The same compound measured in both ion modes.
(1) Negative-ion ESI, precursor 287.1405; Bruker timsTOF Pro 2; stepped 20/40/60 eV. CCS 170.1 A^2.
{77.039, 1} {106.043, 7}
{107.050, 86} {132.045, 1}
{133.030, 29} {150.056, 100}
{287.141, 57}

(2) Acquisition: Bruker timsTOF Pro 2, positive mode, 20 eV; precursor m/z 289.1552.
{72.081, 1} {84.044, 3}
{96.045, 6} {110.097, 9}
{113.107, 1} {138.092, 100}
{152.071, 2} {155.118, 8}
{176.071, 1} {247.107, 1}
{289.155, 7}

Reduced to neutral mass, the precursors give 288.1478 from 287.1405 as [M-H]-; 288.1479 from 289.1552 as [M+H]+.
Q: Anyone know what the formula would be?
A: C16H20N2O3
Q: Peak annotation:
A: from the [M-H]- precursor, 150.056 C8H8NO2-; 133.030 C8H5O2-; 107.050 C7H7O-; 106.043 C7H6O-
Q: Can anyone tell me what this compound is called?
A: 2-(2-hydroxyphenyl)-N-[1-(2-methylcyclopropyl)-5-oxopyrrolidin-3-yl]acetamide
Q: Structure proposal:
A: CC1CC1N1CC(NC(=O)Cc2ccccc2O)CC1=O
